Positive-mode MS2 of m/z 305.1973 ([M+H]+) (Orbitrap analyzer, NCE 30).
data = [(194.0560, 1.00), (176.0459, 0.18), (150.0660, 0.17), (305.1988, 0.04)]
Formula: C16H24N4O2
Fragments: 176.0459 C8H6N3O2+; 150.0660 C7H8N3O+
Smiles: Cc1nn2cc[nH]c(=O)c2c1C(=O)N(CC(C)C)CC(C)C
